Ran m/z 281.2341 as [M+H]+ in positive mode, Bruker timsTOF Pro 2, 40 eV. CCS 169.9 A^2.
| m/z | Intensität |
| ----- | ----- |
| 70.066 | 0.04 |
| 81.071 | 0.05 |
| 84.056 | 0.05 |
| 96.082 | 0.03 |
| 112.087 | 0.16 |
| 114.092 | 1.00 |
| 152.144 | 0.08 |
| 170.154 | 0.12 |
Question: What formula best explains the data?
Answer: C15H28N4O
Question: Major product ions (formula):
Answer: 170.154 C10H20NO+; 152.144 C10H18N+; 114.092 C6H12NO+; 112.087 C5H10N3+; 84.056 C3H6N3+
Question: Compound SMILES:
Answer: CCn1c(C)nnc1CN1CCCC1(CO)CC(C)C
Question: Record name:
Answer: {1-[(4-ethyl-5-methyl-4H-1,2,4-triazol-3-yl)methyl]-2-(2-methylpropyl)pyrrolidin-2-yl}methanol
